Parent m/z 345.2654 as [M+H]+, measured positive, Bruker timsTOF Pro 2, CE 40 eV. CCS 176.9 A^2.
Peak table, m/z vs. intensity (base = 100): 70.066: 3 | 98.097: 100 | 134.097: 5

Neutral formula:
C20H32N4O
Write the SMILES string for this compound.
C(Nc1c(C)cccc1C)C(=O)N1CCN(C2CCCN(C)C2)CC1
